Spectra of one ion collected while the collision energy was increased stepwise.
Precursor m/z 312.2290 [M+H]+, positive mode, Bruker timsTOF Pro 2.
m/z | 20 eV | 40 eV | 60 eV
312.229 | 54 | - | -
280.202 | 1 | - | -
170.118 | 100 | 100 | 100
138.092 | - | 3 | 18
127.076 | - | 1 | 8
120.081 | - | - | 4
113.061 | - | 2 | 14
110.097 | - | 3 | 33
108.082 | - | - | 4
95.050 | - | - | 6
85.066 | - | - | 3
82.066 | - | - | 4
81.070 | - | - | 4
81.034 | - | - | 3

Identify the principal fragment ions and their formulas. 170.118 C9H16NO2+; 138.092 C8H12NO+; 113.061 C6H9O2+; 110.097 C7H12N+
State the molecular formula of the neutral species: C16H29N3O3
Predicted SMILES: CCN1CCN(C(=O)C(C)N2CCC(C(=O)OC)CC2)CC1
